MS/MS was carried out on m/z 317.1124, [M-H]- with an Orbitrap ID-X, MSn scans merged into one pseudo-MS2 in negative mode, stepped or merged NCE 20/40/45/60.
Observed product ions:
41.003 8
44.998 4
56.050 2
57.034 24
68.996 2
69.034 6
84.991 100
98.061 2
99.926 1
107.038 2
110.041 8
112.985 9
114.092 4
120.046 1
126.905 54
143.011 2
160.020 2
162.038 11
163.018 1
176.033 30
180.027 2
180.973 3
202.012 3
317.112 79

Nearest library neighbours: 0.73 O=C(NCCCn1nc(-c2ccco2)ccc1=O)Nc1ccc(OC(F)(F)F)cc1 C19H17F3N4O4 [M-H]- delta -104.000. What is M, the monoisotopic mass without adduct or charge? 318.1191. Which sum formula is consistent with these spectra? C14H17F3N2O3. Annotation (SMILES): N1(C(=O)Nc2ccc(OC(F)(F)F)cc2)CCC(C)(O)CC1.
